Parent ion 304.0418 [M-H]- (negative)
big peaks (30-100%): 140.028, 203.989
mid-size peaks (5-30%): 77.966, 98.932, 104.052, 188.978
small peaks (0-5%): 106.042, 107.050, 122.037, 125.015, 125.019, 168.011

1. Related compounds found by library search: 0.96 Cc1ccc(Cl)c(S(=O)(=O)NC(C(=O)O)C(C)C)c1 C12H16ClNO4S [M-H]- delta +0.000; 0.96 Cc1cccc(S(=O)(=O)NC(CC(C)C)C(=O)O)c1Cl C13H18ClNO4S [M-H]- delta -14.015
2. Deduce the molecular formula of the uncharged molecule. C12H16ClNO4S
3. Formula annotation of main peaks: 203.989 C7H7ClNO2S-, 188.978 C7H6ClO2S-, 168.011 C7H6NO2S-, 77.966 NO2S-
4. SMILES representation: c1(C)cccc(S(=O)(=O)NC(C(=O)O)C(C)C)c1Cl
5. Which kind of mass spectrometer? Bruker timsTOF Pro 2
6. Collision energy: 40 eV
7. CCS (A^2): 164.2
